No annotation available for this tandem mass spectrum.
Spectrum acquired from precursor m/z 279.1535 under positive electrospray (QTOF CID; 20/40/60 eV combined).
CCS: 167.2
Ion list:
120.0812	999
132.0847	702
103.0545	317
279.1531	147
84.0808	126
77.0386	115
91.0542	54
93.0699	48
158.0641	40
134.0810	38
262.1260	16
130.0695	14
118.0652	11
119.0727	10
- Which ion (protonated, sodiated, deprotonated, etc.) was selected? [M+H]+
- Theoretical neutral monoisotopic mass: 278.1453
- Precursor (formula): C15H23N2OS+
- What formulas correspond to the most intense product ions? 132.0847 C6H14NS+; 120.0812 C8H10N+; 103.0545 C8H7+; 84.0808 C5H10N+; 77.0386 C6H5+
- Fragment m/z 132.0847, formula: C6H14NS+
- Which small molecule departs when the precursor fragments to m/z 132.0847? C9H9NO
- What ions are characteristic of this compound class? 120.0812 = phenylalanine immonium; 91.0542 = benzyl/tropylium; 77.0386 = phenyl
- Predicted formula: C15H22N2OS
- Degree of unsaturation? 6
- What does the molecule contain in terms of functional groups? amide; primary amine; thioether; benzene ring; pyrrolidine
- Write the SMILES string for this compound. CSCC1CCN(C(=O)C(N)Cc2ccccc2)C1
